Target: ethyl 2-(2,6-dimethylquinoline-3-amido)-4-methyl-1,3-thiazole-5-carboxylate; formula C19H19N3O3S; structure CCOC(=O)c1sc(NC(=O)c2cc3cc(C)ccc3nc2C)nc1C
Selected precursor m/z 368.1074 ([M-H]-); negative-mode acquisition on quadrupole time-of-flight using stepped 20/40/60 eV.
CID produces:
156.082: 60 / 181.077: 69 / 224.083: 777 / 296.087: 77 / 340.076: 46 / 368.108: 999.
Ion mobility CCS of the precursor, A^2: 198.3
